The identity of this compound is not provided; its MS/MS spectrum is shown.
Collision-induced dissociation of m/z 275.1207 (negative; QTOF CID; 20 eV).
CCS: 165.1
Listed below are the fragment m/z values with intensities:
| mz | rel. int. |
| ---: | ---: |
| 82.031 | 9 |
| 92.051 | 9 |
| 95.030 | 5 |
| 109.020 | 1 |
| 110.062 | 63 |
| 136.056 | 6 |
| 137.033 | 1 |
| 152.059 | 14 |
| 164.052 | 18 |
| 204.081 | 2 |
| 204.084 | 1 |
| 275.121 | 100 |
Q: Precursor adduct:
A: [M-H]-
Q: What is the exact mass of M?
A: 276.1274
Q: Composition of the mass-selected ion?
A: C15H16FN2O2-
Q: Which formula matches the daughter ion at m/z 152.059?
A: C7H8N2O2-
Q: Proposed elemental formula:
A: C15H17FN2O2
Q: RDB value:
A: 8
Q: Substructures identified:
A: amide; benzene ring; aryl fluoride
Q: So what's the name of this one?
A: 3-ethyl-N-[1-(3-fluorophenyl)ethyl]-5-methyl-1,2-oxazole-4-carboxamide
Q: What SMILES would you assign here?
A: c1ccc(C(C)NC(=O)c2c(CC)noc2C)cc1F
